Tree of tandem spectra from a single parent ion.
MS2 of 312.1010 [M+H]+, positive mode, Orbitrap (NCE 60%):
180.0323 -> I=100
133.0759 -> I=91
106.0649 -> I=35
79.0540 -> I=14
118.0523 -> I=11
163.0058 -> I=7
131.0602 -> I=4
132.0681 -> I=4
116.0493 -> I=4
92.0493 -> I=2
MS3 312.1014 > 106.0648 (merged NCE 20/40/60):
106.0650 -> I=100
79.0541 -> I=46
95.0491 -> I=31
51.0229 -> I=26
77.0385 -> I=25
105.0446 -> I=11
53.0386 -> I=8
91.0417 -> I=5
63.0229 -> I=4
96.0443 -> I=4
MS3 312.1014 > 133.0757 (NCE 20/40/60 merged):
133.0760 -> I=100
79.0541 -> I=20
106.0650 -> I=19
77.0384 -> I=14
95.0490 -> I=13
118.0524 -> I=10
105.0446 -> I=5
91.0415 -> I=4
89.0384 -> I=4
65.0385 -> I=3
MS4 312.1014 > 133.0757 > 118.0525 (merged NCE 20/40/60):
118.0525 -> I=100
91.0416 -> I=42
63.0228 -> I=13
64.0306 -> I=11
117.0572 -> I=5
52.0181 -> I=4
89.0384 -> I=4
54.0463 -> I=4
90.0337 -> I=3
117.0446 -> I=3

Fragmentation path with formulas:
C16H15ClN5+ -(C9H7ClN4)-> C7H8N+
C16H15ClN5+ -(C8H6ClN3)-> C8H9N2+ -(CH3)-> C7H6N2+
Question: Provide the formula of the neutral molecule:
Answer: C16H14ClN5
Question: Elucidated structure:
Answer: Clc1ccc2ncnc(N3C4CCC3c3cn[nH]c3C4)c2c1
